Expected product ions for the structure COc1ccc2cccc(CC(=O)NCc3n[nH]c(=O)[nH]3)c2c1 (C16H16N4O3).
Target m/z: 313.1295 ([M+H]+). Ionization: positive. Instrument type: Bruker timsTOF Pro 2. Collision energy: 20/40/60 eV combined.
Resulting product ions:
98.0351 34 C3H4N3O+
115.0615 57 C3H7N4O+
128.0627 31 C10H8+
141.0704 4 C11H9+
156.0578 11
171.0810 100 C12H11O+
199.0760 13 C13H11O2+
313.1300 8 C16H17N4O3+
